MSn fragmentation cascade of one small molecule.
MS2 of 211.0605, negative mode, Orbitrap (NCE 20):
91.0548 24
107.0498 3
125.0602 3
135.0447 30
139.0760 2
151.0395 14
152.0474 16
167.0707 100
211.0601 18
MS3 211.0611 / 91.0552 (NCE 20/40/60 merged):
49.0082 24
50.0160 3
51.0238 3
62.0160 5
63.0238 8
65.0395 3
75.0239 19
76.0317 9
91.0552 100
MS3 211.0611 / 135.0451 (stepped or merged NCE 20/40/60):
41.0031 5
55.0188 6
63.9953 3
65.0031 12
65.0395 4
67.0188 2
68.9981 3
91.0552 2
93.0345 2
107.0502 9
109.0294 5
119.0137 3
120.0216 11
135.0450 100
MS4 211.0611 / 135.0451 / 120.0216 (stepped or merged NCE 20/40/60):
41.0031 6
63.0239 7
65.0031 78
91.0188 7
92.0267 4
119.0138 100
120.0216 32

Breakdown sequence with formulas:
C10H11O5-, minus C3H4O5 gives C7H7-
C10H11O5-, minus C2H4O3 gives C8H7O2-, minus CH3 gives C7H4O2-
Question: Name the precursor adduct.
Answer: [M-H]-
Question: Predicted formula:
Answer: C10H12O5
Question: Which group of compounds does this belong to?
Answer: Pyrans / Pyranones and derivatives
Question: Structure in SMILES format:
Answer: COc1cc(C(C)CC(=O)O)oc(=O)c1
